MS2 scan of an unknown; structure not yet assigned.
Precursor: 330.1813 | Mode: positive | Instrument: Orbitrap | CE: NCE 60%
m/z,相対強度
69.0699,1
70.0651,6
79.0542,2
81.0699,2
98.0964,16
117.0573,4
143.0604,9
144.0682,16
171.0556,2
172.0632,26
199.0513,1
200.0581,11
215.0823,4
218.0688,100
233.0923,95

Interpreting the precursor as [M+H]+ gives M = 330.1813 - 1.0073, i.e. 329.1740 Da.
The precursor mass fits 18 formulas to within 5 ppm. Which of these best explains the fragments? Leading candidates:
C9H25FN7O3P -0.1 ppm, 43%
C18H23N3O3 +0.2 ppm, 98%
C10H25ClFN7O2 -0.6 ppm, 42%
C16H25F2N3S +0.9 ppm, 82%
C11H23N9OS -1.8 ppm, 50%
m/z 172.0632 -> C10H8N2O+ (from C18H23N3O3); no match within C16H25F2N3S.
Note: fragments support C18H23N3O3 best. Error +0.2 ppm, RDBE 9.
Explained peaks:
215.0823 C12H11N2O2+, loss of C6H13NO
200.0581 C11H8N2O2+, loss of C7H16NO
172.0632 C10H8N2O+, loss of C8H16NO2
144.0682 C9H8N2+, loss of C9H16NO3
143.0604 C9H7N2+, loss of C9H17NO3
98.0964 C6H12N+, loss of C12H12N2O3
70.0651 C4H8N+, loss of C14H16N2O3; pyrrolinium (proline/pyrrolidine immonium)
Confirmed: COc1ccc(C)cc1-n1cnc(C(=O)N2CCCC2(C)CO)c1 (C18H23N3O3).
